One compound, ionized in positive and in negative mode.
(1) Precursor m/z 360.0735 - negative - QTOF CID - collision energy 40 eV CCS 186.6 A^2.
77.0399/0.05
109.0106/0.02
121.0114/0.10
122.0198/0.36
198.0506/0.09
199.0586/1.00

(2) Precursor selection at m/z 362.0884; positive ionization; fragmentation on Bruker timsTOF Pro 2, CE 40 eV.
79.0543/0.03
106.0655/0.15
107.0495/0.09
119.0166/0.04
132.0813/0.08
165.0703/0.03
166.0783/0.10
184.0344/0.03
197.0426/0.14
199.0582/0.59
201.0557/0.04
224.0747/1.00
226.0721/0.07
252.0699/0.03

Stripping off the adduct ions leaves 361.0808 from 360.0735 as [M-H]-; 361.0811 from 362.0884 as [M+H]+.
1. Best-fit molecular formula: C18H19NO3S2
2. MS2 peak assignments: from the [M+H]+ precursor, 224.0747 C11H14NO2S+, 199.0582 C13H11S+, 197.0426 C13H9S+, 132.0813 C9H10N+, 106.0655 C7H8N+
3. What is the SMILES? c1(C(Sc2ccccc2)C(=O)NC2CCS(=O)(=O)C2)ccccc1
